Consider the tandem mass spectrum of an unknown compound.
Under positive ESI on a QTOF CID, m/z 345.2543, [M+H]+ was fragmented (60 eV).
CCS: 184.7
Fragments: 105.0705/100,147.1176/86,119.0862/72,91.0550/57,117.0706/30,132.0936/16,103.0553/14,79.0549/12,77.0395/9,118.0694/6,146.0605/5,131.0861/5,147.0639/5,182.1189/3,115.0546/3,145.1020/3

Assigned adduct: [M+H]+. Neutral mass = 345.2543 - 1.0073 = 344.2470 Da.
Mass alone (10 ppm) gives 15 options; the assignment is C21H32N2O2, error +1.9 ppm, RDBE 7.
Key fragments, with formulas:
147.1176 C11H15+, loss of C10H18N2O2
119.0862 C9H11+, loss of C12H22N2O2
117.0706 C9H9+, loss of C12H24N2O2
105.0705 C8H9+, loss of C13H24N2O2
91.0550 C7H7+, loss of C14H26N2O2; benzyl/tropylium
Portions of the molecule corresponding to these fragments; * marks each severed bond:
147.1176 *CCc1ccc(C(C)C)cc1
119.0862 *c1ccc(C(C)C)cc1
117.0706 *c1ccc(C(C)C)cc1
91.0550 *Cc1ccc(*)cc1
Taken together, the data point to 4-(1-{2-[4-(propan-2-yl)phenyl]ethyl}piperidine-4-carbonyl)morpholine (C21H32N2O2; CC(C)c1ccc(CCN2CCC(C(=O)N3CCOCC3)CC2)cc1).
